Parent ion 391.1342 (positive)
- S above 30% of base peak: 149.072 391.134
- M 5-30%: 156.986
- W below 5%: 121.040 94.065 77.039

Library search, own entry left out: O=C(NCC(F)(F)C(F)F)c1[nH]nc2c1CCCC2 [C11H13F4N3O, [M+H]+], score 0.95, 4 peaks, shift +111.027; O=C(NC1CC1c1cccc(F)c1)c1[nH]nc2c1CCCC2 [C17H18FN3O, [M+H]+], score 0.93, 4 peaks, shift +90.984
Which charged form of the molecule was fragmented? [M+H]+
Molecular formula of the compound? C19H20ClFN4O2
Top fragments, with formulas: 156.986 C7H3ClFO+
Candidate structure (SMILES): O=C(c1ccc(Cl)cc1F)N1CCN(C(=O)c2[nH]nc3c2CCCC3)CC1
Which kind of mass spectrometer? Bruker timsTOF Pro 2
CE: stepped 20/40/60 eV
Collision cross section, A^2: 191.6
